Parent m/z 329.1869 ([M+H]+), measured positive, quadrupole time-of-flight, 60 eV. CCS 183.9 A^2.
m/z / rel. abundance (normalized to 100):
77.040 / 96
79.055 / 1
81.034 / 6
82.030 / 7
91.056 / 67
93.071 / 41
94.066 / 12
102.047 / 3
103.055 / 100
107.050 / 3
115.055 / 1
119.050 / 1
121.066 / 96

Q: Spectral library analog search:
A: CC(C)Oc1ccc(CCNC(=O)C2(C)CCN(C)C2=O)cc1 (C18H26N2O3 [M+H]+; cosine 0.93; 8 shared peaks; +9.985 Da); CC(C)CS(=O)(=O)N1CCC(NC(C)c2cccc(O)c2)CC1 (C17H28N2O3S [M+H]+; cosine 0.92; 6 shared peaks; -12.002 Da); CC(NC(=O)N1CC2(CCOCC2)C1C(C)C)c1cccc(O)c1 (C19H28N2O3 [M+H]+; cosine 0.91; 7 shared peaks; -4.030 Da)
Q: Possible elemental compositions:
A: C9H25FN8O2S (-2.7 ppm), C19H24N2O3 (+2.8 ppm), C11H29ClN6OS (-4.8 ppm); 37 CHNOPSFCl formulas within 10 ppm
Q: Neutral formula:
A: C19H24N2O3
Q: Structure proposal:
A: C(C)(C)Oc1ccc(CCNC(=O)C2(c3cc(C)no3)CC2)cc1
